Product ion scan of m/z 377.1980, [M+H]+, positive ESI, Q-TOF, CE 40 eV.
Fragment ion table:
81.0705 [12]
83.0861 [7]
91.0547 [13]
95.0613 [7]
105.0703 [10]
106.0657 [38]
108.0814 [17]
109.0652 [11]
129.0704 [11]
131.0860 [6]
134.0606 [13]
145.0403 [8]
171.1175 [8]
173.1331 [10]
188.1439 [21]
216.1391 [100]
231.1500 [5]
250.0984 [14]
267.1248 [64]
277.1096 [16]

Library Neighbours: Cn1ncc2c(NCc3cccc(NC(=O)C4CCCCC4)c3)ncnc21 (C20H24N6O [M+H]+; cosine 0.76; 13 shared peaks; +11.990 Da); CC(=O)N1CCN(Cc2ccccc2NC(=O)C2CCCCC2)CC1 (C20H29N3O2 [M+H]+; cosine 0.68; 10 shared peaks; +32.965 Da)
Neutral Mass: 376.1899
Candidate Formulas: C15H30F2O8 (-0.4 ppm), C18H33Cl2F3 (-1.1 ppm), C22H24N4O2 (+2.1 ppm), C12H31ClFN6O2P (-3.0 ppm), C16H32ClF3N2S (-5.2 ppm); 70 CHNOPSFCl formulas within 10 ppm
Formula: C22H24N4O2
Smiles: O=C(Nc1cccc(CNc2cc(=O)n3ccccc3n2)c1)C1CCCCC1
Name: N-{3-[({4-oxo-4H-pyrido[1,2-a]pyrimidin-2-yl}amino)methyl]phenyl}cyclohexanecarboxamide
